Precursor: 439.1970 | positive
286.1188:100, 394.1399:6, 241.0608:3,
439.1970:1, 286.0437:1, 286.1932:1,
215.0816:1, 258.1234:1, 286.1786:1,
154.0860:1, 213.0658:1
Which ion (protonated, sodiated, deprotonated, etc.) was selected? [M+H]+
Suggest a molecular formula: C23H26N4O5
Which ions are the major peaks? 394.1399 C21H20N3O5+; 286.1188 C15H16N3O3+; 241.0608 C13H9N2O3+
Structure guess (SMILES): CCNC(=O)CCc1nc2ccccc2n(CC(=O)Nc2cc(OC)cc(OC)c2)c1=O
Any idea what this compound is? 3-(4-{[(3,5-DIMETHOXYPHENYL)CARBAMOYL]METHYL}-3-OXO-3,4-DIHYDROQUINOXALIN-2-YL)-N-ETHYLPROPANAMIDE
Instrument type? Orbitrap ID-X
CE: 15% (normalized)
